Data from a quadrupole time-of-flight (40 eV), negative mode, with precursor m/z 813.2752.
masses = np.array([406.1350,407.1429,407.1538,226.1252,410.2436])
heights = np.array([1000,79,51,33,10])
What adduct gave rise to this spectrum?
[2M-H]-
Determine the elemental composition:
C21H21N5O2S
Annotation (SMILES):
N#Cc1ccc(CS(=O)(=O)Nc2cccc(-c3nnc4n3CCCCC4)c2)cc1
